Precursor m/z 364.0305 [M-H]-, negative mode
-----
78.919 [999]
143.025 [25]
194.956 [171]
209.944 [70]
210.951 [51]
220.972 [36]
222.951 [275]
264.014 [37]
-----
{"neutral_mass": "365.0375", "formula": "C15H16BrN3O3", "fragments": "264.014 C11H11BrN3-; 222.951 C8H4BrN2O-; 220.972 C9H6BrN2-; 210.951 C7H4BrN2O-; 209.944 C7H3BrN2O-; 194.956 C7H4BrN2-; 78.919 Br-", "diagnostic_ions": "78.919 = bromide", "smiles": "CC(=O)N1CCC(C(=O)N2CC(=O)Nc3ccc(Br)cc32)C1", "instrument": "Bruker timsTOF Pro 2", "collision_energy": "60 eV", "ccs": "177.4"}
